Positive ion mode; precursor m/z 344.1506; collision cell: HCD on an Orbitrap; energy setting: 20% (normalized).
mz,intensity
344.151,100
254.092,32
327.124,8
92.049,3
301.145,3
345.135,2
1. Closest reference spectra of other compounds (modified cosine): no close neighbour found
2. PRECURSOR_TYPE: [M+H]+
3. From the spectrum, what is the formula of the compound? C20H17N5O
4. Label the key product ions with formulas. 327.124 C20H15N4O+; 92.049 C6H6N+
5. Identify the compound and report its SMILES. c1c(-c2ccccc2)nc2cc(C(=O)NCc3cccnc3)nn2c1C
6. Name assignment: 7-methyl-5-phenyl-N-(pyridin-3-ylmethyl)pyrazolo[1,5-a]pyrimidine-2-carboxamide
